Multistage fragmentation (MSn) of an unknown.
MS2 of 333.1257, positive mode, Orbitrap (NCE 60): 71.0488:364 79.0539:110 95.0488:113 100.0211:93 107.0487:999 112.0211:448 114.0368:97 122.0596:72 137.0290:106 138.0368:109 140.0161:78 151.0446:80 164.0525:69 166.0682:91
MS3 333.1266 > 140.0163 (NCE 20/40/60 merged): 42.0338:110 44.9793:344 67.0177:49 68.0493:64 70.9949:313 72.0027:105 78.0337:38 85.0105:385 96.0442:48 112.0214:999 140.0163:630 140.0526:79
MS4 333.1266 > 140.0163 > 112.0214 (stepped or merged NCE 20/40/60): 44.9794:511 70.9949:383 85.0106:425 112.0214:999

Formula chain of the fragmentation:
C17H21N2O3S+ -(C11H15NO2)-> C6H6NOS+ -(CO)-> C5H6NS+
ADDUCT: [M+H]+
FORMULA: C17H20N2O3S
SMILES: c1(CNC(=O)c2sc(C3CCCOC3)nc2C)cccc(O)c1
